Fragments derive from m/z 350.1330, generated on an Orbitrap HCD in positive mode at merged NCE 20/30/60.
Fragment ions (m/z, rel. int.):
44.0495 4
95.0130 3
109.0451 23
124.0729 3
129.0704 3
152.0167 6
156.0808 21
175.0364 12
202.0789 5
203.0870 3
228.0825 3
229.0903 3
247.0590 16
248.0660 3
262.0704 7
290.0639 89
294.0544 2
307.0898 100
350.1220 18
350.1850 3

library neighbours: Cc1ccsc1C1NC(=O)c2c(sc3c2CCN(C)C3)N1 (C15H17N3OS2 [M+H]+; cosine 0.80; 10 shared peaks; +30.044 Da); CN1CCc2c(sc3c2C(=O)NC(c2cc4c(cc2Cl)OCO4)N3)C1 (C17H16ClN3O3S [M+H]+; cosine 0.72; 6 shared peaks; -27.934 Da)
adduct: [M+H]+
formula: C20H19N3OS
fragments: 307.0898 C18H15N2OS+, 290.0639 C18H12NOS+, 262.0704 C17H12NS+, 247.0590 C17H11S+, 156.0808 C11H10N+
smiles: CN1CCc2c(sc3c2C(=O)NC(c2ccc4ccccc4c2)N3)C1
